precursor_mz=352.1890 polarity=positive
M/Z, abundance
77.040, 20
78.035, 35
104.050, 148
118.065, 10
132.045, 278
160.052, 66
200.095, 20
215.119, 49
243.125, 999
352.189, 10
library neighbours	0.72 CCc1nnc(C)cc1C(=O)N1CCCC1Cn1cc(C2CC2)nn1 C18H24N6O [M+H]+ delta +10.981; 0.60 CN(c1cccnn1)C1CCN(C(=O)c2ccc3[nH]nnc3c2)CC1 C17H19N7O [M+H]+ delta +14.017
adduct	[M+H]+
neutral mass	351.1808
formula	C18H21N7O
smiles	Cn1nnc2ccc(C(=O)N3CCCC3Cn3cc(C4CC4)nn3)cc21
instrument	Bruker timsTOF Pro 2
collision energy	stepped 20/40/60 eV
ccs	188.2
